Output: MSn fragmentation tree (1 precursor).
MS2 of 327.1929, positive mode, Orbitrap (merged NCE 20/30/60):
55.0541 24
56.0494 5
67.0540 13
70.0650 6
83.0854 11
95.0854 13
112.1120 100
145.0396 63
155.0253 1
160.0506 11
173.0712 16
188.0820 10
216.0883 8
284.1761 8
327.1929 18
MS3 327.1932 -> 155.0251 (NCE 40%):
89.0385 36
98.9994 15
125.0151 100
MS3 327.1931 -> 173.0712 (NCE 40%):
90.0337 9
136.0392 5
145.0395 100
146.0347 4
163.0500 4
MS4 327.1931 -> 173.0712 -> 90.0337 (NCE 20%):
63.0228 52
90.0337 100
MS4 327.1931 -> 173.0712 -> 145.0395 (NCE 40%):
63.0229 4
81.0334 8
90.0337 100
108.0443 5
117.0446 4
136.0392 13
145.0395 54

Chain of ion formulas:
C17H23N6O+ -(C7H14N4)-> C10H9N2O+ -(C4H5NO)-> C6H4N+
C17H23N6O+ -(C7H14N4)-> C10H9N2O+ -(C2H4)-> C8H5N2O+
{"adduct": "[M+H]+", "formula": "C17H22N6O", "smiles": "CCn1nnnc1-c1cccc(NC(=O)N2CCC(C3CC3)C2)c1"}
